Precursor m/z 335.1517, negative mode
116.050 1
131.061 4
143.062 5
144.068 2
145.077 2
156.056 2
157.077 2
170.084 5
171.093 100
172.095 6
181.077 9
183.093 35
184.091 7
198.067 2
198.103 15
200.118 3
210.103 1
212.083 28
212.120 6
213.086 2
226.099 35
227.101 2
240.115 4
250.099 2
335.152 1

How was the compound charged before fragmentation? [M-H]-. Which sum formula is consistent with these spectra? C19H20N4O2. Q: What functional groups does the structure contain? amide; benzene ring; pyrrolidine; imidazole. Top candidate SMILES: Cc1ccc2[nH]c(C3CCCN3C(=O)c3cc(C4CC4)no3)nc2c1. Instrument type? Bruker timsTOF Pro 2. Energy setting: 40 eV. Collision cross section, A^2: 183.1.
